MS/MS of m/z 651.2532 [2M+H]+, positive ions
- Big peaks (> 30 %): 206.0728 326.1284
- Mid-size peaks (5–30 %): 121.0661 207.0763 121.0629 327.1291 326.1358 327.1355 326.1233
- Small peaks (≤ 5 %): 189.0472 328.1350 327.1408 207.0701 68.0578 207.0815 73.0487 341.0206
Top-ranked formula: C18H16FN3O2
Determine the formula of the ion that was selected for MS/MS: C36H33F2N6O4+
Peak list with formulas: 206.0728 C10H9FN3O+
Enter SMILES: CC(NC(=O)c1c[nH]nc1-c1ccccc1F)c1cccc(O)c1
Instrument: Bruker timsTOF Pro 2
Which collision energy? 40 eV
CCS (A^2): 238.6
